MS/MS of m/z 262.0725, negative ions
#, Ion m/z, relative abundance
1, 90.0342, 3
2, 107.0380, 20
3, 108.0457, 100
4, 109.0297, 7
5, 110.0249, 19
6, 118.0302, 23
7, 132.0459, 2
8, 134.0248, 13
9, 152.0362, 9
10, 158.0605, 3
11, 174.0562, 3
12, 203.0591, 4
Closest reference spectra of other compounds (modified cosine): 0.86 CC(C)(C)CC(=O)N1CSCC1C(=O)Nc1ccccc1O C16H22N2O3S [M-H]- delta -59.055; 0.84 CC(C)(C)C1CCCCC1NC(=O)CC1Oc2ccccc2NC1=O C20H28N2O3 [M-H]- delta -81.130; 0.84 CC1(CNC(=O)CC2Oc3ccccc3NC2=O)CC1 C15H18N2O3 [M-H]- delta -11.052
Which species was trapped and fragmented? [M-H]-
Candidate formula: C13H13NO5
Q: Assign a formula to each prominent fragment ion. 203.0591 C11H9NO3-, 152.0362 C7H6NO3-, 134.0248 C7H4NO2-, 118.0302 C7H4NO-, 110.0249 C5H4NO2-, 109.0297 C6H5O2-, 108.0457 C6H6NO-, 107.0380 C6H5NO-
Groups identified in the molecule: carboxylic acid, imide, phenol, benzene ring
Identify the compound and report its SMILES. CC1(C)CC(=O)N(c2ccc(C(=O)O)c(O)c2)C1=O
Instrument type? Bruker timsTOF Pro 2
CE: 40 eV
Collision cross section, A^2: 159.4
